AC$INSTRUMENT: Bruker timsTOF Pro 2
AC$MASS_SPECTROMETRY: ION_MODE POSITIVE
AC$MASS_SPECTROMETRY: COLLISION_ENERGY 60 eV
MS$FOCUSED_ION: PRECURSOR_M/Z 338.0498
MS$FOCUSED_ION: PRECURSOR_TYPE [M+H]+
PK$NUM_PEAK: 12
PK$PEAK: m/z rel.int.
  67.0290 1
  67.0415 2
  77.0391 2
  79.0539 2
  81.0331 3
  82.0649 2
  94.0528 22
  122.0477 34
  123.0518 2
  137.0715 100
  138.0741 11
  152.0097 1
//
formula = C14H16BrN3O2
smiles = COc1ccc(Br)c(NC(=O)c2cc(C(C)C)[nH]n2)c1
